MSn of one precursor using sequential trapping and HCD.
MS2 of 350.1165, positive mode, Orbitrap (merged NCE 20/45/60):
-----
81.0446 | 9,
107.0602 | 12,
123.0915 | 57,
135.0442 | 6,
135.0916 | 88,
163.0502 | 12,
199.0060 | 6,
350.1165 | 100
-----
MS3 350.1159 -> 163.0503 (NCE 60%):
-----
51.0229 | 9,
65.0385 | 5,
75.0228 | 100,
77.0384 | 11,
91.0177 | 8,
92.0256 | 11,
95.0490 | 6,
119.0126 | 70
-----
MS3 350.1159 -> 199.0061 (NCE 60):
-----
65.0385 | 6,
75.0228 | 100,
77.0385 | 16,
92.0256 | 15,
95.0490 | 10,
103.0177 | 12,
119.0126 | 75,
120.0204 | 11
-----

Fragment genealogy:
C16H20N3O4S+ -(C8H13N3)-> C8H7O4S+
State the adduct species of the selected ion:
[M+H]+
Top-ranked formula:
C16H19N3O4S
Translate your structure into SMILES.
COC(=O)c1ccc(S(=O)(=O)NCc2cnn3c2CCCC3)cc1
